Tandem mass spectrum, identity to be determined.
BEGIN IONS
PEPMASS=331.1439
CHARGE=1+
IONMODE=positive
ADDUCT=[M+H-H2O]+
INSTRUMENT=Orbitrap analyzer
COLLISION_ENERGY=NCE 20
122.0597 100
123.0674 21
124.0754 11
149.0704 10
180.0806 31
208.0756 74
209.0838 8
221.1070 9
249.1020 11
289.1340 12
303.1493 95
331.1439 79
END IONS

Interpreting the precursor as [M+H-H2O]+ gives M = 331.1439 + 17.0033, i.e. 348.1472 Da.
For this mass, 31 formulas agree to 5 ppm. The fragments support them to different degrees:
C11H18F2N8O3 +0.6 ppm, 100%
C21H20N2O3 -0.6 ppm, 100%
C12H22FN6O3P -0.9 ppm, 100%
C15H21N6O2P +2.4 ppm, 100%
C18H21FN2O4 -3.9 ppm, 97%
Rather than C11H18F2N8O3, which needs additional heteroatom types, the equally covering C21H20N2O3 is selected (-0.6 ppm, RDBE 13).
Observed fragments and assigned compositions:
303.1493 C20H19N2O+, loss of carbon monoxide (CO)
289.1340 C19H17N2O+, loss of C2H2O
249.1020 C16H13N2O+, loss of C5H6O
208.0756 C14H10NO+, loss of C7H9NO
180.0806 C13H10N+, loss of C8H9NO2
149.0704 C8H9N2O+, loss of C13H10O
124.0754 C7H10NO+, loss of C14H9NO
123.0674 C7H9NO+, loss of C14H10NO
122.0597 C7H8NO+, loss of C14H11NO
The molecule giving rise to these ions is CC(=NNC(=O)C(O)(c1ccccc1)c1ccccc1)c1ccc(C)o1 (C21H20N2O3).
Stereo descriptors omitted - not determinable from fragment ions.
